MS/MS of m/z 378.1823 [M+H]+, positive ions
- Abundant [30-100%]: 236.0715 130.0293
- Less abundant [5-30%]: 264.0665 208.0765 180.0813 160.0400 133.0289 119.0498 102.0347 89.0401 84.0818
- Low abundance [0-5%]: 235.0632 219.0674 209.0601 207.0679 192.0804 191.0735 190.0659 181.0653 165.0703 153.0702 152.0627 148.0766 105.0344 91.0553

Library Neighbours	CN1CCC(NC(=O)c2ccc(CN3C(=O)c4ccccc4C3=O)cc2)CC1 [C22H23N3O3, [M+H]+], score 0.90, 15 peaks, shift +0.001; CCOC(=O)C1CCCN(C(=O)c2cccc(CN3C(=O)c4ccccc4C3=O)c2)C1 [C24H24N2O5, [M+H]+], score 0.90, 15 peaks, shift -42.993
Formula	C22H23N3O3
Smiles	CN(C(=O)c1cccc(CN2C(=O)c3ccccc3C2=O)c1)C1CCNCC1
Instrument	Bruker timsTOF Pro 2
Collision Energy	60 eV
Ccs	199.3
